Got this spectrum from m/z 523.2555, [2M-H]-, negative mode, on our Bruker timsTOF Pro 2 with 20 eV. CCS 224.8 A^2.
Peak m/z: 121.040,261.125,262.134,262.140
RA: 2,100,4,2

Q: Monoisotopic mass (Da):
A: 262.1317
Q: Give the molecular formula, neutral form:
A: C14H18N2O3
Q: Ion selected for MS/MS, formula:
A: C28H35N4O6-
Q: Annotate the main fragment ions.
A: 261.125 C14H17N2O3-
Q: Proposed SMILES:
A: O=C(NC1CCCCCC1C(=O)O)c1ccncc1
